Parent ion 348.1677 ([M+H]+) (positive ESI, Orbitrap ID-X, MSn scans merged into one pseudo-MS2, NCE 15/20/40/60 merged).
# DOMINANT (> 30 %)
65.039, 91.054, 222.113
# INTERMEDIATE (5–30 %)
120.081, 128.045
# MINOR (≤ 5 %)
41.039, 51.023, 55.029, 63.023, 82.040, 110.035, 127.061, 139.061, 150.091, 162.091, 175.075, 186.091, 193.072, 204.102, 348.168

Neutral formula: C16H21N5O4. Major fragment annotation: 222.113 C12H16NO3+, 120.081 C8H10N+, 91.054 C7H7+. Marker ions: 91.054 = benzyl/tropylium. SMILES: C1(O)C(CNCc2ccccc2)OC(n2cnc(C(N)=O)c2N)C1O.
